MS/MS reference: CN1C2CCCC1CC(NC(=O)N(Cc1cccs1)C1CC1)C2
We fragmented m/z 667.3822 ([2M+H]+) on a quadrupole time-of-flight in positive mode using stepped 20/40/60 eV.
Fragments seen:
m/z       Int. %    Ion
=============================
138.128   3         C9H16N+
181.134   19        C10H17N2O+
334.195   100       C18H28N3OS+
Ion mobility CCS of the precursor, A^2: 253.9
